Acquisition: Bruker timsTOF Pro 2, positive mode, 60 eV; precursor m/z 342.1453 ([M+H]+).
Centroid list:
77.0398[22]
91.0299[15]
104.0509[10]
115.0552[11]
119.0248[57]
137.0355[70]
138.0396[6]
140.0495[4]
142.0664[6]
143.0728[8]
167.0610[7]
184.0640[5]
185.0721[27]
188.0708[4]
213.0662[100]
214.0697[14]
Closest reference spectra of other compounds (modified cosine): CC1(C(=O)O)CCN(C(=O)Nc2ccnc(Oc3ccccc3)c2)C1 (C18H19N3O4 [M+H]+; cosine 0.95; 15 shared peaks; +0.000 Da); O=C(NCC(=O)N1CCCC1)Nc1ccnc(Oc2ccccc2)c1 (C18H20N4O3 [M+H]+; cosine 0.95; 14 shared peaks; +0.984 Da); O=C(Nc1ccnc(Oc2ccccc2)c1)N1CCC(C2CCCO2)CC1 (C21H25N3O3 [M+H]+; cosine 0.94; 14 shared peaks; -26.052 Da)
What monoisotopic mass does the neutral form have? 341.1376
From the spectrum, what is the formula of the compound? C18H19N3O4
Annotate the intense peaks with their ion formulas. 213.0662 C12H9N2O2+; 137.0355 C6H5N2O2+; 119.0248 C6H3N2O+
Substructures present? carboxylic acid, urea, benzene ring, pyridine, piperidine
SMILES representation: O=C(O)C1CCN(C(=O)Nc2ccnc(Oc3ccccc3)c2)CC1
What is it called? 1-[(2-phenoxypyridin-4-yl)carbamoyl]piperidine-4-carboxylic acid
